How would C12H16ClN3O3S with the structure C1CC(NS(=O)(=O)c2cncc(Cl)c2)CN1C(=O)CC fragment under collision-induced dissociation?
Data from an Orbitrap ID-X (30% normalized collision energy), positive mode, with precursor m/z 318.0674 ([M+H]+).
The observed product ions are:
Abundant, > 30 %: m/z 262.0410
Less abundant, 5–30 %: m/z 57.0332, 68.0492, 70.0649, 143.0681
